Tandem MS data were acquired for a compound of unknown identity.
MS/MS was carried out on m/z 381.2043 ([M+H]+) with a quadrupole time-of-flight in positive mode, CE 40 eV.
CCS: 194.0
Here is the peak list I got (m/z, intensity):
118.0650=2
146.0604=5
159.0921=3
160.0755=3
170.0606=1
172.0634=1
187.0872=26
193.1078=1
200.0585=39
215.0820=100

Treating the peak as [M+H]+ leaves a neutral of 381.2043 - 1.0073 = 380.1970 Da.
Accurate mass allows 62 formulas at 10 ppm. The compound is C20H24N6O2 (+2.5 ppm, 12 rings plus double bonds).
The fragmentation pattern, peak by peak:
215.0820 C12H11N2O2+, loss of C8H14N4
187.0872 C11H11N2O+, loss of C9H14N4O
159.0921 C10H11N2+, loss of C10H14N4O2
Fragmentation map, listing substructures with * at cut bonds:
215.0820 *C(=O)c1cn(C)nc1-c1ccccc1OC
187.0872 *c1cn(C)nc1-c1ccccc1OC
159.0921 *c1ccccc1-c1nn(C)cc1*
Best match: N1(C(=O)c2cn(C)nc2-c2ccccc2OC)CCC(Cn2cncn2)CC1 [C20H24N6O2]
